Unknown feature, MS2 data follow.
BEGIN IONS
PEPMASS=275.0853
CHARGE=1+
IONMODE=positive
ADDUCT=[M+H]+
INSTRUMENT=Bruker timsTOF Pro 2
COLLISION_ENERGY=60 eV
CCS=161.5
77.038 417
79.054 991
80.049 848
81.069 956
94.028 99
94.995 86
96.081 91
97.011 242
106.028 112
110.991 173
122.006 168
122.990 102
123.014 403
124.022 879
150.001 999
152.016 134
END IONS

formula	C14H14N2O2S
groups	amide; piperidine; pyrrolidine; furan; thiazole
smiles	O=C(c1cnc(-c2ccco2)s1)N1CC2CCC1C2
name	2-[2-(furan-2-yl)-1,3-thiazole-5-carbonyl]-2-azabicyclo[2.2.1]heptane
